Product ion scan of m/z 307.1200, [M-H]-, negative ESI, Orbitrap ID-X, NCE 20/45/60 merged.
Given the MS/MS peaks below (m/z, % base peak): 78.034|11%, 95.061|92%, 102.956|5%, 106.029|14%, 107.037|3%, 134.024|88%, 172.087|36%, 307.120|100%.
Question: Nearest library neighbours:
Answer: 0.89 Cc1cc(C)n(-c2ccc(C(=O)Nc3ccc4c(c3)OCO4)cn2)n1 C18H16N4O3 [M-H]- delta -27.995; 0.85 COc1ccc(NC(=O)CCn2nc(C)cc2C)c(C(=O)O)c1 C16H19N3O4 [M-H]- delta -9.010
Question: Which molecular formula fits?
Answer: C17H16N4O2
Question: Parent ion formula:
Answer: C17H15N4O2-
Question: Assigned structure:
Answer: Cc1cc(C)n(-c2ccc(C(=O)Nc3ccc(O)cc3)cn2)n1
Question: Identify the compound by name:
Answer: 6-(3,5-DIMETHYL-1H-PYRAZOL-1-YL)-N-(4-HYDROXYPHENYL)PYRIDINE-3-CARBOXAMIDE
